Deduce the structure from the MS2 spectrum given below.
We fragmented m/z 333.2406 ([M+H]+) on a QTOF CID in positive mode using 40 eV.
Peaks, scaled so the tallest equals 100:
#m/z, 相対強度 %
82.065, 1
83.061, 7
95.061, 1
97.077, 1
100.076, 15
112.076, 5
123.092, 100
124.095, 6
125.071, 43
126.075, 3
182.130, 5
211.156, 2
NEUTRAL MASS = 332.2325
PRECURSOR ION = C17H29N6O+
DIAGNOSTIC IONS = 100.076 = methylene-morpholinium
FORMULA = C17H28N6O
RDBE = 7
SMILES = Cc1cc(C(C)NCC2OCCN(C)C2c2cncn2C)nn1C
